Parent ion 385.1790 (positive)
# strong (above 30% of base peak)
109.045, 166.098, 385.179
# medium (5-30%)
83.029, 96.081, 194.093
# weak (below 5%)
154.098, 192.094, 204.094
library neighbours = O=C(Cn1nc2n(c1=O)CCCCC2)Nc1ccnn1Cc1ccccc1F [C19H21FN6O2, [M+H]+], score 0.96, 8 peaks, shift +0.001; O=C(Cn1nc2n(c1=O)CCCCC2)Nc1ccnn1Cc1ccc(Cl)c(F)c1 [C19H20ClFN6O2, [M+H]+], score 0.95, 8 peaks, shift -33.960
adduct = [M+H]+
neutral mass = 384.1710
formula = C19H21FN6O2
smiles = O=C(Cn1nc2n(c1=O)CCCCC2)Nc1ccnn1Cc1ccc(F)cc1
instrument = Bruker timsTOF Pro 2
collision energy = stepped 20/40/60 eV
ccs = 194.9
